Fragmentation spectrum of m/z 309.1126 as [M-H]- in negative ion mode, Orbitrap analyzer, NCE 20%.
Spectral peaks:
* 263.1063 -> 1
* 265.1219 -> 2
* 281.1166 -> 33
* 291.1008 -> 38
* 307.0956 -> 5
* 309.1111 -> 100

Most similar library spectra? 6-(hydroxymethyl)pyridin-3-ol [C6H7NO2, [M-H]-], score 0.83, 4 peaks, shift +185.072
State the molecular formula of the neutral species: C19H18O4
Assign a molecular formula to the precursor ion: C19H17O4-
Can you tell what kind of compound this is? Phenanthrenes and derivatives / Phenanthrols
What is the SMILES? CC1Cc2ccc3c(c2C(O)C1)C(=O)c1cccc(O)c1C3O
